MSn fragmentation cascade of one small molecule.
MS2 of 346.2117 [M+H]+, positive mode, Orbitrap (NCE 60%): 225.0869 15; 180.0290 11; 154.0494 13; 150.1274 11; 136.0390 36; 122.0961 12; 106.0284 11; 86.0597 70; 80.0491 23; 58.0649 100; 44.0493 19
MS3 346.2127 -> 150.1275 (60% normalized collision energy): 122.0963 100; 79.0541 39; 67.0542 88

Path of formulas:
C19H28N3O3+ -(C9H12N2O3)-> C10H16N+
Identify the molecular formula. C19H27N3O3
Inferred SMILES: CN(C)C(=O)Cn1cccc(C(=O)N2CCCC(C3CCC3)C2)c1=O
